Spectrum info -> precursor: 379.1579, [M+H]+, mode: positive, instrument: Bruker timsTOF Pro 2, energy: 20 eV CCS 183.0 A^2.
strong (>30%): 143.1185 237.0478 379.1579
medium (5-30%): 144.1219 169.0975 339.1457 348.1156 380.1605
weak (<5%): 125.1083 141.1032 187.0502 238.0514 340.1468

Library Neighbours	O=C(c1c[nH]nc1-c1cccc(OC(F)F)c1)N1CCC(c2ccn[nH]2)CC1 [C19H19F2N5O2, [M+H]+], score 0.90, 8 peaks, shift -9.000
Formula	C18H20F2N4O3
Precursor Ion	C18H21F2N4O3+
Smiles	CNC(=O)C1CCCN(C(=O)c2c[nH]nc2-c2cccc(OC(F)F)c2)C1
